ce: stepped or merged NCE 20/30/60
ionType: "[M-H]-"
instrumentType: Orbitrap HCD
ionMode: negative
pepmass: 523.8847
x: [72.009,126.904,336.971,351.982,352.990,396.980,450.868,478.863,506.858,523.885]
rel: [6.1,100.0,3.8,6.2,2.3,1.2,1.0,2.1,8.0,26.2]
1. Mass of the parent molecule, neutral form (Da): 524.8934
2. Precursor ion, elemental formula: C15H12I2NO4-
3. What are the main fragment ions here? 506.858 C15H9I2O4-, 351.982 C14H11INO2-, 336.971 C14H10IO2-, 126.904 I-, 72.009 C2H2NO2-
4. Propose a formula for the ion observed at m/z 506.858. C15H9I2O4-
5. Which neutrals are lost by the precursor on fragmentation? H3N (ammonia) to 506.858
6. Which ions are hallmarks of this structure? 126.904 = iodide
7. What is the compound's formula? C15H13I2NO4
8. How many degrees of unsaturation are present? 9
9. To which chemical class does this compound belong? Amino acids, peptides, and analogues
10. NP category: Amino acids and Peptides; Small peptides
11. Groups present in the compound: carboxylic acid, phenol, primary amine, benzene ring
12. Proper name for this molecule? 3,3'-Diiodo-L-thyronine
13. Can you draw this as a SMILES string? NC(Cc1ccc(Oc2ccc(O)c(I)c2)c(I)c1)C(=O)O
14. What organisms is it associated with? Homo sapiens
